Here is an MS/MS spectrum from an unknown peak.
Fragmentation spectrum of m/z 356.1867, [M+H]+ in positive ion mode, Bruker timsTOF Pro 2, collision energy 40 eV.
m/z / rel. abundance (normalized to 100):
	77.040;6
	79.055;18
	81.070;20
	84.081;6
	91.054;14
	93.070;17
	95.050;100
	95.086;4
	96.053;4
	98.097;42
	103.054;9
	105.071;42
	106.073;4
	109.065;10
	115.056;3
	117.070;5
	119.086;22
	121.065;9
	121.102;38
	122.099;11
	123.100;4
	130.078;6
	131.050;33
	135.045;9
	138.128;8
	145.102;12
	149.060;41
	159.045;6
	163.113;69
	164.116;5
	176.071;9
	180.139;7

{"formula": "C21H25NO4", "groups": "carboxylic acid, amide, benzene ring, furan", "smiles": "c1cc(C)oc1C1CCCCCN1C(=O)CCc1ccc(C(=O)O)cc1"}
